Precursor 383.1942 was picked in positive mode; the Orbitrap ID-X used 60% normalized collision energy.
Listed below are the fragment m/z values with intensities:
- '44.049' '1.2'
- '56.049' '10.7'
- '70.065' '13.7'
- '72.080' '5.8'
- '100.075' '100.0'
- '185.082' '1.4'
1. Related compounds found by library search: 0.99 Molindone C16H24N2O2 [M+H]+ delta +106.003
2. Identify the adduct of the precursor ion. [M+H]+
3. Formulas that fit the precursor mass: C18H22N8O2 (+0.9 ppm), C21H29F2O2P (-1.0 ppm), C17H26F4N2O3 (-2.7 ppm), C16H32FN2O3PS (+3.6 ppm), C17H27ClN6O2 (-3.9 ppm); 37 CHNOPSFCl formulas within 5 ppm
4. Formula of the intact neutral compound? C18H22N8O2
5. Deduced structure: O=C(CN1CCOCC1)N1CCN(c2nc3ccccc3n3nnnc23)CC1
